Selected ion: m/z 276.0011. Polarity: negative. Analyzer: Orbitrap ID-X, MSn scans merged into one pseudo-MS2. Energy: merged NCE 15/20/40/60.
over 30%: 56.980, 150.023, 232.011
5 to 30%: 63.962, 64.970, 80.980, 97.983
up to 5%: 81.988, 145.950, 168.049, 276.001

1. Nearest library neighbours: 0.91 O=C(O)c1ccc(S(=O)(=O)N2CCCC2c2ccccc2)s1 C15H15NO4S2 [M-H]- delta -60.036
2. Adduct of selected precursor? [M-H]-
3. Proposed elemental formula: C9H11NO5S2
4. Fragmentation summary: 232.011 C8H10NO3S2-; 150.023 C4H8NO3S-; 97.983 C4H2OS-; 81.988 C4H2S-; 80.980 C4HS-; 64.970 HO2S-; 63.962 O2S-
5. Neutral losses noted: CO2 (carbon dioxide) to 232.011
6. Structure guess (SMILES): O=C(O)c1ccc(S(=O)(=O)N2CCOCC2)s1
